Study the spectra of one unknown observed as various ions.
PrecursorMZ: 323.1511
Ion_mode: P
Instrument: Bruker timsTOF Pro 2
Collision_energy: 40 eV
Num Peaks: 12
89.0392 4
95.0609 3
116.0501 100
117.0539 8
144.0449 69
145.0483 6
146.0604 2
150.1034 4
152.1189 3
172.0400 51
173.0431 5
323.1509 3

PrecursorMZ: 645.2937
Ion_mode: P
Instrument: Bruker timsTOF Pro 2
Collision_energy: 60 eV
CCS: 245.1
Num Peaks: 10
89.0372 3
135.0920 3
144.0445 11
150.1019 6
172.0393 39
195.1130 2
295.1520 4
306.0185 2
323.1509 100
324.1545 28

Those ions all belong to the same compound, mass 322.1438 from 323.1511 as [M+H]+, 322.1432 from 645.2937 as [2M+H]+.
Which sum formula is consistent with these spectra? C18H18N4O2. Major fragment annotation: from the [2M+H]+ precursor, 323.1509 C18H19N4O2+, 172.0393 C10H6NO2+, 150.1019 C8H12N3+, 144.0445 C9H6NO+. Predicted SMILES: O=C(c1cc(O)nc2ccccc12)N1CCC(c2ccn[nH]2)CC1.
